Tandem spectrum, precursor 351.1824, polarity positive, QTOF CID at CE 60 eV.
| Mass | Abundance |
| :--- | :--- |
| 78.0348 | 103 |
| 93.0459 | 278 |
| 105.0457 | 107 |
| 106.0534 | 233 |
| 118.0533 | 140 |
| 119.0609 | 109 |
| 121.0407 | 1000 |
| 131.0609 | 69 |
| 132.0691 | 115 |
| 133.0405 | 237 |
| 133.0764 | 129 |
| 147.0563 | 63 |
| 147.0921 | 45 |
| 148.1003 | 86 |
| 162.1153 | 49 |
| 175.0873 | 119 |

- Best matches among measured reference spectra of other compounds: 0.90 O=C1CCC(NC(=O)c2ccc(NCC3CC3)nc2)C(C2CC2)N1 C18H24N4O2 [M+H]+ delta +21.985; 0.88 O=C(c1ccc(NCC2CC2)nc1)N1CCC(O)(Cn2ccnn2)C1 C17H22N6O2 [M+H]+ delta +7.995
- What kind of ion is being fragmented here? [M+H]+
- Formulas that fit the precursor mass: C13H27F4N2O2P (+1.4 ppm), C20H22N4O2 (+2.4 ppm), C12H26N6O4S (+4.3 ppm), C11H25F3N4O5 (-7.4 ppm); 45 CHNOPSFCl formulas within 10 ppm
- Formula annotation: C20H22N4O2
- Precursor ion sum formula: C20H23N4O2+
- Candidate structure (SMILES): O=C(NCCC1C(=O)Nc2ccccc21)c1ccc(NCC2CC2)nc1
